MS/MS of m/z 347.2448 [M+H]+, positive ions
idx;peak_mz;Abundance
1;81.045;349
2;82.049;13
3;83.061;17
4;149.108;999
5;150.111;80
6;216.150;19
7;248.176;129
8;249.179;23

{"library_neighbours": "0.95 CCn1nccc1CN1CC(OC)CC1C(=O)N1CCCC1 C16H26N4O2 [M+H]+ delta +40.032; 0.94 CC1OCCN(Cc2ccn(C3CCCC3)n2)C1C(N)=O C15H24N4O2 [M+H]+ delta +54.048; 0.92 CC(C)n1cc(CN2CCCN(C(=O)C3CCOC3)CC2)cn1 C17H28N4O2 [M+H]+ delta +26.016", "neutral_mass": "346.2369", "formula": "C19H30N4O2", "fragments": "248.176 C14H22N3O+; 149.108 C9H13N2+; 81.045 C4H5N2+", "groups": "amide; methoxy; tertiary amine; pyrrolidine; pyrazole", "smiles": "C(=O)(C1CC(OC)CN1Cc1ccn(C2CCCC2)n1)N1CCCC1", "instrument": "Bruker timsTOF Pro 2", "collision_energy": "40 eV", "ccs": "186.0"}
